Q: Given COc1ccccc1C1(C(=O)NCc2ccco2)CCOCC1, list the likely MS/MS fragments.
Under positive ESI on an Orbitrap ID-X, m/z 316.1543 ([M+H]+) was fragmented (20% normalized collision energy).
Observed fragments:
strong (>30%): 191.106 [C12H15O2+] 173.096 [C12H13O+]
medium (5-30%): 131.049 [C9H7O+] 81.033 [C5H5O+] 161.096 [C11H13O+] 145.101 [C11H13+] 147.080 [C10H11O+] 316.154 [C18H22NO4+] 143.085 [C11H11+]
weak (<5%): 234.113 [C13H16NO3+] 149.059 [C9H9O2+]
